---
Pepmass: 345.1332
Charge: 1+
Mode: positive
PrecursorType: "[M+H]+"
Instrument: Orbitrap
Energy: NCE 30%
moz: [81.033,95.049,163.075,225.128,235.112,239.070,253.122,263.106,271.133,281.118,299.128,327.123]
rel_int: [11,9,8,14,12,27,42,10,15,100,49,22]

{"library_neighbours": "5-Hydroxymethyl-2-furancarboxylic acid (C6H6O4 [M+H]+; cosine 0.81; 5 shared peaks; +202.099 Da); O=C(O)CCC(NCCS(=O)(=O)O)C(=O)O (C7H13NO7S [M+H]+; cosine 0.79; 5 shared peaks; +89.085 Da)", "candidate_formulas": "C19H20O6 (-0.2 ppm), C12H23ClF2N4OS (+2.9 ppm), C11H23F2N4O2PS (+3.4 ppm), C12H26ClFN4S2 (-3.5 ppm); 40 CHNOPSFCl formulas within 5 ppm", "formula": "C19H20O6", "fragments": "327.123 C19H19O5+, 299.128 C18H19O4+, 281.118 C18H17O3+, 253.122 C17H17O2+, 239.070 C15H11O3+", "neutral_losses": "H2O (water) to 327.123; CH2O2 (formic acid (or H2O + CO)) to 299.128", "class": "Organoheterocyclic compounds > Lactones > Gamma butyrolactones", "np_class": "Terpenoids > Diterpenoids > Colensane and Clerodane diterpenoids", "groups": "lactone, alcohol, furan", "name": "Teucrin A", "smiles": "CC1C(O)C2OC(=O)C3=C2C(CCC3)C12CC(c1ccoc1)OC2=O"}
